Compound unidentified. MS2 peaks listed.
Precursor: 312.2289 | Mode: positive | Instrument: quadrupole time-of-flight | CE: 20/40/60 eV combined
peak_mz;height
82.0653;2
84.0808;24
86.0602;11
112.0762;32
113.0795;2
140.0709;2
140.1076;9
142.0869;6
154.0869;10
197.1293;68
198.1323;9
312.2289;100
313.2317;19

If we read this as [M+H]+, the neutral should be 312.2289 - 1.0073 = 311.2216 Da.
Formula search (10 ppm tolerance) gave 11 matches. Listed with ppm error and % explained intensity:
C9H29N9OS +0.1 ppm, 18%
C16H29N3O3 +2.4 ppm, 84%
C10H30N7O2P +5.7 ppm, 18%
C9H26FN9O2 +7.3 ppm, 53%
The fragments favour C16H29N3O3 (+2.4 ppm; RDBE 4).
Sub-formulas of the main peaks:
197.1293 C10H17N2O2+, loss of C6H13NO
154.0869 C8H12NO2+, loss of C8H18N2O
112.0762 C6H10NO+, loss of C10H20N2O2
86.0602 C4H8NO+, loss of C12H22N2O2
84.0808 C5H10N+, loss of C11H20N2O3
Taken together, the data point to CC1CN(CC2CCCN2C(=O)C2CNCCO2)CC(C)O1 (C16H29N3O3).
